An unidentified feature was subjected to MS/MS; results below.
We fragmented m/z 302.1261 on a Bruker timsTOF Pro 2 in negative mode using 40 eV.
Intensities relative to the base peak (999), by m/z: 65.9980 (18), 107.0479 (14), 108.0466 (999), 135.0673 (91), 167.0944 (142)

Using [M-H]-, the arithmetic 302.1261 + 1.0073 gives 303.1334 Da for M.
Exam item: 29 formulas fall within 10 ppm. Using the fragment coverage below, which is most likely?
C14H17N5O3 +0.8 ppm, 100%
C11H18FN5O4 -3.0 ppm, 100%
C9H18ClN9O +3.6 ppm, 100%
C12H22N3O4P -4.7 ppm, 100%
Tie-break: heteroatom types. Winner C14H17N5O3 (+0.8 ppm, RDBE 9); runner-up C11H18FN5O4 needs more element kinds.
Annotated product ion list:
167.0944 C7H11N4O-, loss of C7H5NO2
135.0673 C6H7N4-, loss of C8H9NO3
108.0466 C6H6NO-, loss of C8H10N4O2
Give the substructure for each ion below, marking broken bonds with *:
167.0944 *N1CC(OC)C(c2c[nH]nn2)C1
135.0673 *C1CN(*)CC1c1c[nH]nn1
108.0466 *c1cc(C2CC2)on1
The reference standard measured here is 4-[(3S,4S)-1-(5-cyclopropyl-1,2-oxazole-3-carbonyl)-4-methoxypyrrolidin-3-yl]-1H-1,2,3-triazole, C14H17N5O3, COC1CN(C(=O)c2cc(C3CC3)on2)CC1c1c[nH]nn1.
